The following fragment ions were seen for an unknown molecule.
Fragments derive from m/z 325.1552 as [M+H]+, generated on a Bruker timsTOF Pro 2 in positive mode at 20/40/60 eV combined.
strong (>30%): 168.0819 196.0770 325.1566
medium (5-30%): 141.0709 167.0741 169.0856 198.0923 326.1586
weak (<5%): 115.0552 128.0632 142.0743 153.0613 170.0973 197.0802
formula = C19H20N2O3
smiles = C1CC(C(=O)O)CN(C(=O)c2ccc(-c3ccccc3)nc2C)C1
